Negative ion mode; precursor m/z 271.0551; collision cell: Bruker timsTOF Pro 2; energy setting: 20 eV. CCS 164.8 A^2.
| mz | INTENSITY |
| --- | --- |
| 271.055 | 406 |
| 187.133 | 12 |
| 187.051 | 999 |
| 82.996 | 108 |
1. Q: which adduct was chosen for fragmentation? [M-H]-
2. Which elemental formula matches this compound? C14H12N2O2S
3. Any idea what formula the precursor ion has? C14H11N2O2S-
4. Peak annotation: 187.051 C10H7N2O2-; 82.996 C4H3S-
5. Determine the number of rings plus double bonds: 10
6. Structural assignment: O=C1CCc2cc(NC(=O)c3cccs3)ccc2N1
